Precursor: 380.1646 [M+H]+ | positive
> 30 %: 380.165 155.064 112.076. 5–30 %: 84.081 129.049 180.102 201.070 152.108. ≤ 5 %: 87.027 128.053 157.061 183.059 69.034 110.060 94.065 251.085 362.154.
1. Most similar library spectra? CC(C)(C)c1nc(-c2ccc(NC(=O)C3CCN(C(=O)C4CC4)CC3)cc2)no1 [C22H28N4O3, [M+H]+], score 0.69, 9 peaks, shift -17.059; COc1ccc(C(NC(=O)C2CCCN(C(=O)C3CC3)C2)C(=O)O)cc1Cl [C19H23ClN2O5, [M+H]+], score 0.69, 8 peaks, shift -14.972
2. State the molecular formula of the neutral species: C18H25N3O4S
3. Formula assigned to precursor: C18H26N3O4S+
4. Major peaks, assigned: 180.102 C10H14NO2+, 155.064 C7H11N2S+, 129.049 C5H9N2S+, 112.076 C6H10NO+, 84.081 C5H10N+
5. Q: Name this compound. 1-[(4,5-dimethyl-1,3-thiazol-2-yl)carbamoyl]ethyl 1-cyclopropanecarbonylpiperidine-4-carboxylate
6. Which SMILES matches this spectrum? Cc1nc(NC(=O)C(C)OC(=O)C2CCN(C(=O)C3CC3)CC2)sc1C
7. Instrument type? Bruker timsTOF Pro 2
8. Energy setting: 20/40/60 eV combined
9. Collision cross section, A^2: 183.8
